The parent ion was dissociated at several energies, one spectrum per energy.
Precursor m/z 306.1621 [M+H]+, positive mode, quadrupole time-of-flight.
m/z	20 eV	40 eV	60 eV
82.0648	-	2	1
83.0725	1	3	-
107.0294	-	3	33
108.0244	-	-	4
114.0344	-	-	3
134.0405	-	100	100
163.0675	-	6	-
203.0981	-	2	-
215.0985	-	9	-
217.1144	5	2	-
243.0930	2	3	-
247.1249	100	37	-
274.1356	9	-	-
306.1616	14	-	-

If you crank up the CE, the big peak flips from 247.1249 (C14H16FN2O+) to 134.0405 (C8H5FN+).
- Propose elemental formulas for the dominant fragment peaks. 247.1249 C14H16FN2O+; 134.0405 C8H5FN+; 107.0294 C7H4F+
- What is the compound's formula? C16H20FN3O2
- What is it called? 1-[(3-cyano-2-fluorophenyl)methyl]-2-(methoxymethyl)-N-methylpyrrolidine-2-carboxamide
- Structural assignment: CNC(=O)C1(COC)CCCN1Cc1cccc(C#N)c1F
